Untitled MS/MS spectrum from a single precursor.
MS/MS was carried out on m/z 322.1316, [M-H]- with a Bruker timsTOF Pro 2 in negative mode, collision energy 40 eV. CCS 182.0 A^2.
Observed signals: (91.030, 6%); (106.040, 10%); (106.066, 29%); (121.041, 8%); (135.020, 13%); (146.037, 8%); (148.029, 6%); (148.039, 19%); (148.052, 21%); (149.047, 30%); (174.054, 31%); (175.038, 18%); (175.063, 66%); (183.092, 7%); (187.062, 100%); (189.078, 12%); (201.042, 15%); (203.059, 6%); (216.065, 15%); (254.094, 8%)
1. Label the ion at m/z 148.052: C7H6N3O-
2. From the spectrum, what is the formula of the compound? C17H17N5O2
3. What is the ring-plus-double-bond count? 12
4. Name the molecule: 3-({3-methyl-[1,2]oxazolo[5,4-d]pyrimidin-4-yl}amino)-1-(4-methylphenyl)pyrrolidin-2-one
5. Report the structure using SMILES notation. Cc1ccc(N2CCC(Nc3ncnc4onc(C)c34)C2=O)cc1
